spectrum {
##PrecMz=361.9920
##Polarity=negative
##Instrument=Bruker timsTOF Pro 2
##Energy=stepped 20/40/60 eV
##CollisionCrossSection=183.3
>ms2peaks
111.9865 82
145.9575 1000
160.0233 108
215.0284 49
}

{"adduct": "[M-H]-", "formula": "C16H11Cl2N3OS", "smiles": "O=C(NCc1cnc(-c2ccccc2)s1)c1c(Cl)cncc1Cl"}
